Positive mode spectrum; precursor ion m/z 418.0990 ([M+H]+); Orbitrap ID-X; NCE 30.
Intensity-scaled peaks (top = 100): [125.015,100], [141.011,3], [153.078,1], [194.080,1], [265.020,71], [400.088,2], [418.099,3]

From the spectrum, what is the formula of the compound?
C20H20ClN3O3S
Substructures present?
amide; methoxy; thioether; benzene ring; imidazole; aryl chloride
Any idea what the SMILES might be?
COc1ccc(NC(=O)CSc2nccn2Cc2ccc(Cl)cc2)c(OC)c1
